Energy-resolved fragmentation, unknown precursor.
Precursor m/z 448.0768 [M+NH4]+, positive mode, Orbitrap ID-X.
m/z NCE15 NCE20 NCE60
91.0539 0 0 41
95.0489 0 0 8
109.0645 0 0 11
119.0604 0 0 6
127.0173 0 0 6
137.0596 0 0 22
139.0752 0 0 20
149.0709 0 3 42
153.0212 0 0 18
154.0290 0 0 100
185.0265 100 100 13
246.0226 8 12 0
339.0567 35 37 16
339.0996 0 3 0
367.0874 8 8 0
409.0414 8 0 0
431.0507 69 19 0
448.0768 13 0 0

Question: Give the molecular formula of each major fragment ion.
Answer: 431.0507 C17H20ClN2O5S2+; 339.0567 C15H16ClN2O3S+; 185.0265 C8H9O3S+; 153.0212 C7H6ClN2+; 109.0645 C7H9O+; 91.0539 C7H7+
Question: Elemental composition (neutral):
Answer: C17H19ClN2O5S2
Question: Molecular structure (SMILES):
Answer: COc1ccc(S(=O)(=O)Nc2ccc(Cl)c(N3CCCS3(=O)=O)c2)cc1C
